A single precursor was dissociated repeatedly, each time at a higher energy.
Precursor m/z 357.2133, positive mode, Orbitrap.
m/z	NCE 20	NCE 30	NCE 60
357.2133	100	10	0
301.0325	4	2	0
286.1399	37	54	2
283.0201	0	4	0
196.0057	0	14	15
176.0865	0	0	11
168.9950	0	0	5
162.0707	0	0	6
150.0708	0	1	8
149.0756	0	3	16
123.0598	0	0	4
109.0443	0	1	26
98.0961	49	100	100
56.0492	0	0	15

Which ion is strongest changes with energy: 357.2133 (C22H27F2N2+) at the low end, 98.0961 (C6H12N+) at the high end.
{"adduct": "[M+H]+", "formula": "C22H26F2N2", "smiles": "Fc1ccc(C2CCCN(CCN3CCCC3)c3cc(F)ccc32)cc1"}
